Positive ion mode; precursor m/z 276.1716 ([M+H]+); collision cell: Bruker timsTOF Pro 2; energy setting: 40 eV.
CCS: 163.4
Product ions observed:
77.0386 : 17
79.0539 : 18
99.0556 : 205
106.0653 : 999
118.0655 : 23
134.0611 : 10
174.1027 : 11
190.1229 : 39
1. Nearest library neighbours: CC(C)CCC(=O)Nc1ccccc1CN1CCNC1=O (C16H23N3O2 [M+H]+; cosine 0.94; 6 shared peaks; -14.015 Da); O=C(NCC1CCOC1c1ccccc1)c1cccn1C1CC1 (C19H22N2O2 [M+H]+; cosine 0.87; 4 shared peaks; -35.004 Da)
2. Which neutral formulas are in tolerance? C8H21N9S (+0.9 ppm), C15H21N3O2 (+3.4 ppm), C8H18FN9O (+9.0 ppm); 10 CHNOPSFCl formulas within 10 ppm
3. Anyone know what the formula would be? C15H21N3O2
4. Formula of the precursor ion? C15H22N3O2+
5. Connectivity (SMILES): O=C(Nc1ccccc1CN1CCNC1=O)C(C)CC
6. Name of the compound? 2-methyl-N-{2-[(2-oxoimidazolidin-1-yl)methyl]phenyl}butanamide
